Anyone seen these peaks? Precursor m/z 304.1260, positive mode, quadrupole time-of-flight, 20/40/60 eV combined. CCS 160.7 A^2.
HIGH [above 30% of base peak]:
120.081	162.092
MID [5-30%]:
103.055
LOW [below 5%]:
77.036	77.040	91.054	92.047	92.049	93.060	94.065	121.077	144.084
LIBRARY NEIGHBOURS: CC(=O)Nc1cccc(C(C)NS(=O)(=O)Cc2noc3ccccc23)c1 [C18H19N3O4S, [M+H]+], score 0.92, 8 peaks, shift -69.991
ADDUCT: [M+H]+
FORMULA: C13H16F3N3O2
DIAGNOSTIC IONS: 91.054 = benzyl/tropylium
SMILES: CC(=O)Nc1cccc(C(C)NC(=O)NCC(F)(F)F)c1
NAME: N-[3-(1-{[(2,2,2-trifluoroethyl)carbamoyl]amino}ethyl)phenyl]acetamide
